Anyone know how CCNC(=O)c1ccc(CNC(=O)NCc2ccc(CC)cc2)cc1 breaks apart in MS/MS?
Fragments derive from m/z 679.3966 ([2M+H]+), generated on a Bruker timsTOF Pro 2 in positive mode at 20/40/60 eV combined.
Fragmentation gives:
106.065 34
119.086 26
150.092 52
162.092 53
268.169 9
280.173 3
340.202 100
Ion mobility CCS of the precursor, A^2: 263.4
